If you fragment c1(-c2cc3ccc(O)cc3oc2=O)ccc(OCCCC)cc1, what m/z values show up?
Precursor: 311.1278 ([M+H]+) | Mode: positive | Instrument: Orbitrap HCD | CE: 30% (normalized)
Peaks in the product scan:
**5-30%** 199.0752 227.0700 [C14H11O3+]
**>30%** 255.0650 [C15H11O4+] 311.1277 [C19H19O4+]
